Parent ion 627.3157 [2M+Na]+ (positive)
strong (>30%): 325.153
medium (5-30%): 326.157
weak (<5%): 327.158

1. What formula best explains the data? C17H22N2O3
2. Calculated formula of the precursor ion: C34H44N4NaO6+
3. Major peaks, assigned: 325.153 C17H22N2NaO3+
4. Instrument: Bruker timsTOF Pro 2
5. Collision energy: 40 eV
6. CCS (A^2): 254.2
